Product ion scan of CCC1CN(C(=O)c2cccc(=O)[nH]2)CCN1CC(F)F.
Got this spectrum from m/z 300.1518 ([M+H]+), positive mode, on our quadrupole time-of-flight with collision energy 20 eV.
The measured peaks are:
peak_list:
  - [122.0244, 3]
  - [165.0669, 38]
  - [193.0981, 5]
  - [219.1136, 29]
  - [229.0789, 100]
  - [257.1106, 5]
  - [282.1417, 9]
  - [300.1526, 57]
